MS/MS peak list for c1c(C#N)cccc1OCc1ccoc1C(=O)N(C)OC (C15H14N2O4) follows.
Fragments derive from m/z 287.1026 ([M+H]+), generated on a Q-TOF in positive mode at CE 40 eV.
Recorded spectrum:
109.0301 | 720 "C6H5O2+" / 115.0525 | 1000 / 140.0491 | 560 / 142.0633 | 524 / 156.0410 | 524 / 170.0619 | 982 "C11H8NO+" / 189.0811 | 905
CCS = 254.1
